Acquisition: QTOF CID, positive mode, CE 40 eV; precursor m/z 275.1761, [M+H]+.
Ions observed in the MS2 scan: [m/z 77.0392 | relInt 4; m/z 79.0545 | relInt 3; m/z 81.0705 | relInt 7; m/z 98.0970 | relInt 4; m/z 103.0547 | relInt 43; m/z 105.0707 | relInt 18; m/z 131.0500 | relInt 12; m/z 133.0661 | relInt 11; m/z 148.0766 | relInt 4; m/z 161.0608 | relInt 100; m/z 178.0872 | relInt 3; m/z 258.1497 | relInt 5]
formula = C16H22N2O2
smiles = NCC1(NC(=O)c2cccc3c2CCOC3)CCCC1
name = N-[1-(aminomethyl)cyclopentyl]-3,4-dihydro-1H-2-benzopyran-5-carboxamide
